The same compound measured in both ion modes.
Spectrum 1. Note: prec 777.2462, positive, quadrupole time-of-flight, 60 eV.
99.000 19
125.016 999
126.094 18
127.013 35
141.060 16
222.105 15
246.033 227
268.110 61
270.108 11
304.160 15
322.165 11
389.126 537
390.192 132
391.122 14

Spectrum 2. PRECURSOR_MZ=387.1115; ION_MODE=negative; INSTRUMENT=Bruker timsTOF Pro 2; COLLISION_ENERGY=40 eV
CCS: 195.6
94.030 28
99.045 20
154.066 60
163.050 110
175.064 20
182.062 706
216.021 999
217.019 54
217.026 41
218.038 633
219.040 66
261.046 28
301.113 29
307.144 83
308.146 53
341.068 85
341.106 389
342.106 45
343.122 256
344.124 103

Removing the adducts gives 388.1195 from 777.2462 as [2M+H]+, 388.1188 from 387.1115 as [M-H]-.
State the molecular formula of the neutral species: C20H21ClN2O4
Assign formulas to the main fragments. from the [M-H]- precursor, 343.122 C19H20ClN2O2-, 341.106 C19H18ClN2O2-, 218.038 C12H9ClNO-, 216.021 C12H7ClNO-, 182.062 C12H8NO-
Please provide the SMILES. CC1CCC(C(=O)O)CN1C(=O)c1ccc(=O)n(Cc2ccccc2Cl)c1
